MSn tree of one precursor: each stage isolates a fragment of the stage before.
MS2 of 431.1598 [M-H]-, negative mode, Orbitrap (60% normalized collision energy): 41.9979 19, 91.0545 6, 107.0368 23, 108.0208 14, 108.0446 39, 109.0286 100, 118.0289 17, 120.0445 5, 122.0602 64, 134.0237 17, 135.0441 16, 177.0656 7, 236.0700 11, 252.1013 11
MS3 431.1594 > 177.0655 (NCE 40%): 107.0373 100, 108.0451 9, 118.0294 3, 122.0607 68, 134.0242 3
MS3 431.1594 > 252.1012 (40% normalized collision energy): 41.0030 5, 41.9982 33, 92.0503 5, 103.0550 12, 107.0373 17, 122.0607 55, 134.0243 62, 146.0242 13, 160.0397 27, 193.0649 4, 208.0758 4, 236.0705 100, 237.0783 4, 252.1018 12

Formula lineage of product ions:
C25H23N2O5- -(C16H14O3)-> C9H9N2O2-
C25H23N2O5- -(C9H9NO3)-> C16H14NO2-
Elemental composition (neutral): C25H24N2O5
In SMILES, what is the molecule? O=C(NC(Cc1ccccc1)C(=O)Nc1cccc(OC)c1)C1COc2ccccc2O1
Identify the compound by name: EiM08-08788
